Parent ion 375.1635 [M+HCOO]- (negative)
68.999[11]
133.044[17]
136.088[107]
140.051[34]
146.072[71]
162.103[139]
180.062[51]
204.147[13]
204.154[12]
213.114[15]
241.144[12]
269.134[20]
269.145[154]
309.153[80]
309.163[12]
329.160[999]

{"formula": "C15H21F3N4O", "smiles": "C1CCN(c2nc(C)nc(C)c2C)CC1C(=O)NCC(F)(F)F", "instrument": "Bruker timsTOF Pro 2", "collision_energy": "20/40/60 eV combined", "ccs": "186.5"}
